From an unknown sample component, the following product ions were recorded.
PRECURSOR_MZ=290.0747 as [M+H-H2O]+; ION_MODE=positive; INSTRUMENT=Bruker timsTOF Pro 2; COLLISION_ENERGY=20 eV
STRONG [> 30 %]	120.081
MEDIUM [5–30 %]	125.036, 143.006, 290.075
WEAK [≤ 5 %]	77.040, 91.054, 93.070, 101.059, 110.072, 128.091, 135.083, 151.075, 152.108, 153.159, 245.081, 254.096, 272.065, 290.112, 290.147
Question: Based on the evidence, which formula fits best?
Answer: C16H15ClFNO2
Question: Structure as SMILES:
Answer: Cc1ccc(CO)cc1NC(=O)Cc1ccc(F)cc1Cl
